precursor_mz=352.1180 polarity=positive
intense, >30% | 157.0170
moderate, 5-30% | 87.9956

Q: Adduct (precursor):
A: [M+H]+
Q: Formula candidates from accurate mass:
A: C20H17NO5 (+0.1 ppm), C15H18ClN5O3 (+2.6 ppm), C9H18F4N5O3P (+6.8 ppm), C11H20F3NO8 (-9.6 ppm); 88 CHNOPSFCl formulas within 10 ppm
Q: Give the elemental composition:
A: C15H18ClN5O3
Q: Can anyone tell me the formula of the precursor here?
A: C15H19ClN5O3+
Q: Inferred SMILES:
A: Cc1c(Cl)c(C(=O)N2CCC(n3cc(C(=O)O)cn3)CC2)nn1C
Q: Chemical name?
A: 1-[1-(4-chloro-1,5-dimethyl-1H-pyrazole-3-carbonyl)piperidin-4-yl]-1H-pyrazole-4-carboxylic acid
Q: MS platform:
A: Bruker timsTOF Pro 2
Q: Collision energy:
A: 60 eV
Q: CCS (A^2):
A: 182.8
